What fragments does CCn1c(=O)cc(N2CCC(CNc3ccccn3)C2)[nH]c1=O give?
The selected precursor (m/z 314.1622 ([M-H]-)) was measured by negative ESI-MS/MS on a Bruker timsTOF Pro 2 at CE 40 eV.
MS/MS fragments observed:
(65.014) 3
(78.021) 3
(83.025) 2
(93.046) 82
(121.043) 2
(154.062) 100
(166.061) 8
(176.118) 34
(180.077) 3
(286.134) 11
(314.162) 87
